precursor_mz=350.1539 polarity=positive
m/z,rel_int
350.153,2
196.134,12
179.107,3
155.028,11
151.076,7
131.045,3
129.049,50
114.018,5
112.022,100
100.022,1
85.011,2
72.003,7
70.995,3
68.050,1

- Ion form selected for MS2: [M+H]+
- Which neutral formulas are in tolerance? C17H23N3O3S (+1.7 ppm), C9H19F4N7O3 (-5.5 ppm), C17H20FN3O4 (+8.1 ppm); 63 CHNOPSFCl formulas within 10 ppm
- Molecular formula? C17H23N3O3S
- Predicted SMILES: c1c(CCCNC(=O)NCc2nc(C)cs2)ccc(OC)c1OC
- Which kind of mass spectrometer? Bruker timsTOF Pro 2
- Collision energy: stepped 20/40/60 eV
- CCS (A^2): 175.1
